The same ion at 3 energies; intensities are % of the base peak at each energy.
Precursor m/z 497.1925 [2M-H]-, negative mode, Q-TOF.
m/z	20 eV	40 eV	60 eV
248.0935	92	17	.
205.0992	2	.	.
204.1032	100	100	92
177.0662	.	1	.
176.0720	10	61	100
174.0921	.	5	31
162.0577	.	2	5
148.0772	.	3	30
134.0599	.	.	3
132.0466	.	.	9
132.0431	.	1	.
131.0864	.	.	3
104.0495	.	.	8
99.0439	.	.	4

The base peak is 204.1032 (C12H14NO2-) when the collision energy is low and 176.0720 (C10H10NO2-) when it is high.
Question: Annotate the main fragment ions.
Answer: 248.0935 C13H14NO4-; 204.1032 C12H14NO2-; 176.0720 C10H10NO2-; 174.0921 C11H12NO-; 148.0772 C9H10NO-
Question: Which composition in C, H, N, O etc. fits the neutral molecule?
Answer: C13H15NO4
Question: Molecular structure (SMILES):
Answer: O=C(NC(C(=O)O)c1ccccc1)C1CCCO1
